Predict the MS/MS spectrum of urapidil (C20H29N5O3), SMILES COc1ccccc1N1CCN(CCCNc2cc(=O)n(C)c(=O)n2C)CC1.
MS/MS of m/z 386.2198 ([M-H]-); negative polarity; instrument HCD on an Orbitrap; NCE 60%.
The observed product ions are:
54.0345 (100)  180.0777 (97)  134.0609 (61)  97.0404 (22)  217.1342 (20)  87.0560 (18)
154.0621 (17)  237.1352 (12)  139.0513 (9)  107.0376 (8)  123.0561 (8)  52.0188 (7)
41.0029 (7)
